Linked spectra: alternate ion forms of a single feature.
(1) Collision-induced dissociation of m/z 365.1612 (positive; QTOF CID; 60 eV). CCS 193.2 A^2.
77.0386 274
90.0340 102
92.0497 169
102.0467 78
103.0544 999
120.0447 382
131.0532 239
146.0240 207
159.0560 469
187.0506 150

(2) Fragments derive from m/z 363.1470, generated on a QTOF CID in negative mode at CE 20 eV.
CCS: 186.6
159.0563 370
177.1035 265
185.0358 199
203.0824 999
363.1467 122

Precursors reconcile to 364.1539 from 365.1612 as [M+H]+, 364.1543 from 363.1470 as [M-H]-.
- Candidate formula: C20H20N4O3
- Product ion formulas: from the [M-H]- precursor, 203.0824 C11H11N2O2-; 185.0358 C10H5N2O2-; 177.1035 C10H13N2O-; 159.0563 C9H7N2O-
- Assigned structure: CCCNC(=O)c1ccccc1NC(=O)Cc1n[nH]c(=O)c2ccccc12
